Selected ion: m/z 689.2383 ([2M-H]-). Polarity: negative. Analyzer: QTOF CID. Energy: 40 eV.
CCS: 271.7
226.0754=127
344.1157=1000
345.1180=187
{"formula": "C19H15N5O2", "smiles": "c12nc(NC3COc4ccccc43)[nH]c(=O)c1cnn2-c1ccccc1"}
